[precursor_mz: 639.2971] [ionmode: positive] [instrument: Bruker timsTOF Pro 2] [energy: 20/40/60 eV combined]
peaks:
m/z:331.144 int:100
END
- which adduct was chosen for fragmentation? [2M+Na]+
- Which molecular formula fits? C16H21FN2O3
